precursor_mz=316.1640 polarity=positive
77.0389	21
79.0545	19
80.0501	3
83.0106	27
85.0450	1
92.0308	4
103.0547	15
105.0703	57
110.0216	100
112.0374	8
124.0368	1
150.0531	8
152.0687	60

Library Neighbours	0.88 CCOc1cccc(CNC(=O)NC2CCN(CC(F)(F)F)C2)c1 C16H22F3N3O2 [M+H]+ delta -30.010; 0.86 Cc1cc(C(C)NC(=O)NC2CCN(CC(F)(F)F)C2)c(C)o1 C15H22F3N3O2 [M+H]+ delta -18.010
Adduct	[M+H]+
Candidate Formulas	C10H18FN9O2 (-0.1 ppm), C10H26FN5OS2 (+1.4 ppm), C12H22ClN7O (-2.3 ppm), C15H20F3N3O (+2.8 ppm), C13H17N9O (+3.5 ppm); 31 CHNOPSFCl formulas within 10 ppm
Formula	C15H20F3N3O
Precursor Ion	C15H21F3N3O+
Smiles	CC(NC(=O)NC1CCN(CC(F)(F)F)C1)c1ccccc1
Name	1-(1-phenylethyl)-3-[1-(2,2,2-trifluoroethyl)pyrrolidin-3-yl]urea
Instrument	Bruker timsTOF Pro 2
Collision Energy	60 eV
Ccs	168.5
